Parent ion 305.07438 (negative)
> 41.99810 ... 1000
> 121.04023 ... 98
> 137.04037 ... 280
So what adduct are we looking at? [M-H]-. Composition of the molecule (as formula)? C15H12F2N2O3. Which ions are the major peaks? 137.04037 C8H6FO-, 121.04023 C6H5N2O-, 41.99810 CNO-. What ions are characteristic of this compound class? 41.99810 = cyanate. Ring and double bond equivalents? 10. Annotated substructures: carboxylic acid, amide, benzene ring, pyridine, aryl fluoride. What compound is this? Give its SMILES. O=C(O)CC(NC(=O)c1ccncc1)c1ccc(F)cc1F. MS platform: Orbitrap ID-X. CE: NCE 60%.
